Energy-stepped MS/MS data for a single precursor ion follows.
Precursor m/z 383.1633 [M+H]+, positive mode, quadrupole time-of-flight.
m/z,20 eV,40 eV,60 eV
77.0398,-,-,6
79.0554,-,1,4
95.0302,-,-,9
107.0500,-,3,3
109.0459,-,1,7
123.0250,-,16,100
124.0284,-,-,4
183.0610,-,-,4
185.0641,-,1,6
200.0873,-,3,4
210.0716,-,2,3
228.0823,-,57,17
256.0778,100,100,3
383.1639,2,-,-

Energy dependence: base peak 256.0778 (C15H11FNO2+) at low CE -> 123.0250 (C7H4FO+) at high CE.
{"formula": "C19H19FN6O2", "smiles": "Cc1ccc(C(=O)NC(C)c2nnnn2C)cc1NC(=O)c1ccccc1F"}
